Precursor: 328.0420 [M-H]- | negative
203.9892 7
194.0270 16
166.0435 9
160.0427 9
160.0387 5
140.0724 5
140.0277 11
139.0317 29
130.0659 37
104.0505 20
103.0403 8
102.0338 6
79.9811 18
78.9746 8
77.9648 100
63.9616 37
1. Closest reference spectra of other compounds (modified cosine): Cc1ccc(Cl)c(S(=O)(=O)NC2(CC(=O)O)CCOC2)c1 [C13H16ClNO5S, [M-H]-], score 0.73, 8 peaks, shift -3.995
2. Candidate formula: C14H16ClNO4S
3. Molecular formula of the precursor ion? C14H15ClNO4S-
4. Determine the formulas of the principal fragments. 194.0270 C9H8NO2S-; 104.0505 C7H6N-; 79.9811 H2NO2S-; 77.9648 NO2S-; 63.9616 O2S-
5. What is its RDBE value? 7
6. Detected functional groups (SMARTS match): carboxylic acid; sulfonamide; benzene ring; pyrrolidine; aryl chloride
7. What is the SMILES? c1(S(=O)(=O)N2C3CCC2C(C(=O)O)C3)cc(C)ccc1Cl
8. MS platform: Bruker timsTOF Pro 2
9. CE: 60 eV
10. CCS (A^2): 178.6
